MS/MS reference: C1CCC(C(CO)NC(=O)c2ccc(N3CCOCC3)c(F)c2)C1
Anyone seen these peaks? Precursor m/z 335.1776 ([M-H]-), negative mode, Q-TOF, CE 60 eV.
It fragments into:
75.0235,10% [C6H3-]|91.0188,100%|116.0507,8% [C8H6N-]|116.0528,6%|132.0448,7% [C8H6NO-]|160.0393,5% [C9H6NO2-]|160.0776,7%|180.0830,30% [C10H11FNO-]
